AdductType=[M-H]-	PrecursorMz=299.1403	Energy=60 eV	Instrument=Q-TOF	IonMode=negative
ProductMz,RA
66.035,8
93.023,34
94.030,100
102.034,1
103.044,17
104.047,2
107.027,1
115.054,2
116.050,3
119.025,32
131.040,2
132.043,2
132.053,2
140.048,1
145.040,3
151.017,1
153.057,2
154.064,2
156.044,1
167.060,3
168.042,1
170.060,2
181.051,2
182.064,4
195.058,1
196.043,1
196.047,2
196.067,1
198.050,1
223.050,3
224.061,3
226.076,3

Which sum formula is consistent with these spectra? C17H20N2O3
Output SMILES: CC(C)(C)OCc1ccc(NC(=O)c2cc[nH]c(=O)c2)cc1
Best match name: N-{4-[(tert-butoxy)methyl]phenyl}-2-oxo-1,2-dihydropyridine-4-carboxamide
